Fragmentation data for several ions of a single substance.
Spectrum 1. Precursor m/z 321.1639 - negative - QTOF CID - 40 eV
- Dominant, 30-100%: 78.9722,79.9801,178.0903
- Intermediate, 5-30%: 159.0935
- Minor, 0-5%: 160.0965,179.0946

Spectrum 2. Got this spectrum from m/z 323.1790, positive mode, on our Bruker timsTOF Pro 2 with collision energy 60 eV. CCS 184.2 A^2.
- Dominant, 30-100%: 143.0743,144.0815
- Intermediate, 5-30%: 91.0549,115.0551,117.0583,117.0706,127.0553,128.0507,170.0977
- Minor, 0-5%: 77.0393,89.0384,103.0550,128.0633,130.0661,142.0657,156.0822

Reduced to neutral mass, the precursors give 322.1712 from 321.1639 as [M-H]-, 322.1717 from 323.1790 as [M+H]+.
Formula: C17H26N2O2S
Fragments: from the [M-H]- precursor, 178.0903 C7H16NO2S-, 159.0935 C10H11N2-, 79.9801 H2NO2S-, 78.9722 HNO2S-
Smiles: CCCC(CCC)S(=O)(=O)NCCc1c[nH]c2ccccc12
Name: N-[2-(1H-indol-3-yl)ethyl]heptane-4-sulfonamide
